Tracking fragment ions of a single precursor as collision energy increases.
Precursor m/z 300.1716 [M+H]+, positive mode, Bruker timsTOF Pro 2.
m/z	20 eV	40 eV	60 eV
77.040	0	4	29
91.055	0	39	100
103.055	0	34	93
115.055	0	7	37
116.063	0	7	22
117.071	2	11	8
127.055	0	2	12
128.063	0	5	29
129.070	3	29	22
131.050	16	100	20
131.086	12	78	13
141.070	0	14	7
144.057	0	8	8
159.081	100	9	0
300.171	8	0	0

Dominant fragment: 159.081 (C11H11O+) at low energy, 91.055 (C7H7+) at high energy.
Note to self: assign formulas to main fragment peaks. 159.081 C11H11O+; 141.070 C11H9+; 131.086 C10H11+; 131.050 C9H7O+; 129.070 C10H9+; 128.063 C10H8+; 127.055 C10H7+; 117.071 C9H9+
Suggest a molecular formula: C17H21N3O2
Annotated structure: O=C(c1ccccc1C1CCC1)N1CCN2C(=O)NCC2C1
